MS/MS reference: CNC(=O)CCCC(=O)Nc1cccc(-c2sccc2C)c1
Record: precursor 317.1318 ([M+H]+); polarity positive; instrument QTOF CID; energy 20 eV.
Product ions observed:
[128.0711, 100] (C6H10NO2+)
[286.0901, 26] (C16H16NO2S+)
[100.0760, 25] (C5H10NO+)
[258.0955, 6] (C15H16NOS+)
Ion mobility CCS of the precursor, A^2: 182.4
